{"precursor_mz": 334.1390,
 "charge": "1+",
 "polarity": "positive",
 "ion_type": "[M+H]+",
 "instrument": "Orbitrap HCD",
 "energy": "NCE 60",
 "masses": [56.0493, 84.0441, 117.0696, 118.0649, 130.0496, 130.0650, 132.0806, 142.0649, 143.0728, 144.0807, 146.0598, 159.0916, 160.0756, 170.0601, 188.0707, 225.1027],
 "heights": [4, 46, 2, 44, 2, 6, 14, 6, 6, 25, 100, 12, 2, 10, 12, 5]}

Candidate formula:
C16H19N3O5
What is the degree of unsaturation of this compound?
9
Structural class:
Organic acids and derivatives > Carboxylic acids and derivatives > Amino acids, peptides, and analogues
Q: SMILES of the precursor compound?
NC(CCC(=O)NC(Cc1c[nH]c2ccccc12)C(=O)O)C(=O)O
Exam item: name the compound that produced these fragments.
Bestim
